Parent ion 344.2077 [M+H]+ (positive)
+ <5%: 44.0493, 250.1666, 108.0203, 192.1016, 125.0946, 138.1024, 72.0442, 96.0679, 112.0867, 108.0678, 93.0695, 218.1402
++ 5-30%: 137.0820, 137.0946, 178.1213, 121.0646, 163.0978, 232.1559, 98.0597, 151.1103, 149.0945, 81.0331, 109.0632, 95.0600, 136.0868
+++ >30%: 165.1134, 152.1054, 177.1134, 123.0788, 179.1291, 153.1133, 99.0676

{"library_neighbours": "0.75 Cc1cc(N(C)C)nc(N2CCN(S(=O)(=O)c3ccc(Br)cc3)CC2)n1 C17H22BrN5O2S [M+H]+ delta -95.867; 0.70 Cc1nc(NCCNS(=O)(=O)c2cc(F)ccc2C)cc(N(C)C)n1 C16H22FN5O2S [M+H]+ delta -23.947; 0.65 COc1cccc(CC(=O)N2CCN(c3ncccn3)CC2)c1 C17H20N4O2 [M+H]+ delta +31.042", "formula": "C18H25N5O2", "fragments": "179.1291 C9H15N4+, 177.1134 C9H13N4+, 165.1134 C8H13N4+, 153.1133 C7H13N4+, 152.1054 C7H12N4+, 137.0946 C7H11N3+, 137.0820 C6H9N4+, 123.0788 C6H9N3+", "groups": "amide; benzene ring; pyrimidine", "smiles": "Cc1nc(NCCNC(=O)C(C)Oc2ccccc2)cc(N(C)C)n1", "instrument": "Orbitrap ID-X", "collision_energy": "NCE 60%"}
